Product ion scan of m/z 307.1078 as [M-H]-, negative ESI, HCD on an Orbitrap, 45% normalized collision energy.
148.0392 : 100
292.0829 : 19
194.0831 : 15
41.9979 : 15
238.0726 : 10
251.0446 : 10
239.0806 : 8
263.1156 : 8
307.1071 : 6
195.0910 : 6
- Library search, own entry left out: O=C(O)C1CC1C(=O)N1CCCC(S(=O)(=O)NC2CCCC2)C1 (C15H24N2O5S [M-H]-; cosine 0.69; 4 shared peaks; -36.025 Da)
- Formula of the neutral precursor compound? C18H16N2O3
- Precursor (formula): C18H15N2O3-
- Fragmentation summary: 292.0829 C17H12N2O3-; 148.0392 C8H6NO2-; 41.9979 CNO-
- Which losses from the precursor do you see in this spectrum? CH3 (a methyl radical) to 292.0829
- Give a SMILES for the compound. c1cc(NC(=O)C2CC2)cc2c1Oc1ccc(C)cc1NC2=O
